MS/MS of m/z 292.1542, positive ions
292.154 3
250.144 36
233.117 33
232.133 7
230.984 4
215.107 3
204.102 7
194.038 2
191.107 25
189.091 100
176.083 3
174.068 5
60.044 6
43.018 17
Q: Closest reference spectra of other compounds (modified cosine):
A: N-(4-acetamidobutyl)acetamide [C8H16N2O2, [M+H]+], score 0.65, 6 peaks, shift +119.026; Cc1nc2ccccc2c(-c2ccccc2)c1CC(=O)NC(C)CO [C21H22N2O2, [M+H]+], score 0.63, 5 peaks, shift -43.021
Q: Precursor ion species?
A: [M+H]+
Q: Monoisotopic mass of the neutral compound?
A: 291.1471
Q: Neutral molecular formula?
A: C16H21NO4
Q: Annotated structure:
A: CC(=O)NC1(C(C)=O)CCc2c(OC)ccc(OC)c2C1
Q: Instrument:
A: Orbitrap ID-X
Q: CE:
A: 30% (normalized)
